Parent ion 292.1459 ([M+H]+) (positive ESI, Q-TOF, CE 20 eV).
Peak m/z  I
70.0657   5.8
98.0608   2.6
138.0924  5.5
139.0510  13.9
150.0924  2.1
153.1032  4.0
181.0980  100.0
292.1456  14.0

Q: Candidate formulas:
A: C15H18FN3O2 (+1.1 ppm), C10H18F5N3O (+5.6 ppm), C8H15F2N9O (+6.4 ppm), C15H21N3OS (-6.6 ppm); 18 CHNOPSFCl formulas within 10 ppm
Q: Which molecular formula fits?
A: C15H18FN3O2
Q: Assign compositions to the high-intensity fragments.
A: 181.0980 C9H13N2O2+; 139.0510 C6H7N2O2+; 70.0657 C4H8N+
Q: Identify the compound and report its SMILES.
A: C=CCNC(=O)NC1CCCN(c2cccc(F)c2)C1=O
Q: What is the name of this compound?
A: 1-[1-(3-fluorophenyl)-2-oxopiperidin-3-yl]-3-(prop-2-en-1-yl)urea
